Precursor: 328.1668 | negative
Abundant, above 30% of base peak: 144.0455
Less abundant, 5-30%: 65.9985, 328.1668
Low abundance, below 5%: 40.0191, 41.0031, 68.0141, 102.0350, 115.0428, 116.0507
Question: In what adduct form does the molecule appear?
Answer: [M-H]-
Question: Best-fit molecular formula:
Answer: C18H23N3O3
Question: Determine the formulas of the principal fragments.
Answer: 144.0455 C9H6NO-; 116.0507 C8H6N-
Question: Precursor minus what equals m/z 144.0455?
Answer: C9H16N2O2
Question: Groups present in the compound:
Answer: amide, tertiary amine, benzene ring, pyridine, morpholine
Question: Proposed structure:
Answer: O=C(NCCCCN1CCOCC1)c1cc(=O)c2ccccc2[nH]1
Question: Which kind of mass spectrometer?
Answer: Orbitrap ID-X, MSn scans merged into one pseudo-MS2
Question: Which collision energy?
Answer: NCE 20/40/45/60 merged
